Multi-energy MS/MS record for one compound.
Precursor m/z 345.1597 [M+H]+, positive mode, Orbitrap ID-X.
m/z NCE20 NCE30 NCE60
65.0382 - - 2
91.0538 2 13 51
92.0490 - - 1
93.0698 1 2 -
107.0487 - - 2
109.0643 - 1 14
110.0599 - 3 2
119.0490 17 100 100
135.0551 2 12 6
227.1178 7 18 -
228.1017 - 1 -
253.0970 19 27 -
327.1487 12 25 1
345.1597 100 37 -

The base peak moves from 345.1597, C22H21N2O2+, at the lowest energy to 119.0490, C8H7O+, at the highest.
1. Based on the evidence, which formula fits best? C22H20N2O2
2. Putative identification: 2-methyl-N-{3-[(phenylacetyl)amino]phenyl}benzamide
3. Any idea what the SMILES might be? Cc1ccccc1C(=O)Nc1cccc(NC(=O)Cc2ccccc2)c1
